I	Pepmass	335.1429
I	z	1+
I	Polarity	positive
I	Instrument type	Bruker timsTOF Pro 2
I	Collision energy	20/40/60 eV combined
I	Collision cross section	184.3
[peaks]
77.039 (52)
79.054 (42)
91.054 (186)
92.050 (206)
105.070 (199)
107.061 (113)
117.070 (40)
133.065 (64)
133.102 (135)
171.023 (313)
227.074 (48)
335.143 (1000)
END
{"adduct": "[M+H]+", "neutral_mass": "334.1351", "fragments": "133.102 C10H13+, 107.061 C6H7N2+, 92.050 C6H6N+, 91.054 C7H7+, 77.039 C6H5+", "diagnostic_ions": "77.039 = phenyl", "formula": "C17H22N2O3S", "name": "3-tert-butyl-4-methoxy-N-[(pyridin-2-yl)methyl]benzene-1-sulfonamide", "smiles": "COc1ccc(S(=O)(=O)NCc2ccccn2)cc1C(C)(C)C"}
